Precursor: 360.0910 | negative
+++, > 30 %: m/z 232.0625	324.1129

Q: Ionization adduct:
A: [M+Cl]-
Q: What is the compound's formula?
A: C21H15N3O
Q: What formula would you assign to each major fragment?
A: 324.1129 C21H14N3O-
Q: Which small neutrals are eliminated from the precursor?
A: ClH (hydrogen chloride) to 324.1129
Q: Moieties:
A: amide, nitrile, benzene ring
Q: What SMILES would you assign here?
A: C(=Nc1ccccc1C(=O)Nc1ccccc1)c1ccc(C#N)cc1
Q: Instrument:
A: Orbitrap ID-X
Q: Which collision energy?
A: NCE 20%
